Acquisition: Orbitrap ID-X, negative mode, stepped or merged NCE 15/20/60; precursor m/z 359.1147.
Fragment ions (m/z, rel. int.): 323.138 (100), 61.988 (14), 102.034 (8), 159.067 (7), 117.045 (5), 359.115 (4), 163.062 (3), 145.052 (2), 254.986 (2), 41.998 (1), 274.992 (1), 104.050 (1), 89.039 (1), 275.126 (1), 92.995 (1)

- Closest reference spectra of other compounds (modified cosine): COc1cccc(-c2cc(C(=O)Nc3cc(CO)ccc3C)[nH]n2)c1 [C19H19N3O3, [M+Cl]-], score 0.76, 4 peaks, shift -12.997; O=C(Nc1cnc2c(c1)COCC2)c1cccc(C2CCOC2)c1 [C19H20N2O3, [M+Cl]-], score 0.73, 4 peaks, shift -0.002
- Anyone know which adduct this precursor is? [M+Cl]-
- Candidate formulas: C9H21ClF4N6 (+0.2 ppm), C12H25FN4OS2 (-0.3 ppm), C12H25N2O6P (+0.9 ppm), C12H17FN8O2 (-1.7 ppm), C15H16N8O (+1.8 ppm); 22 CHNOPSFCl formulas within 5 ppm
- Write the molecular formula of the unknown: C15H16N8O
- What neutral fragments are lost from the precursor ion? ClH (hydrogen chloride) to 323.138
- Ring/double-bond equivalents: 12
- Substructure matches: amide; benzene ring
- Putative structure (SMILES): n12ncnc1CCC(NC(=O)Cn1nnc(-c3ccccc3)n1)C2
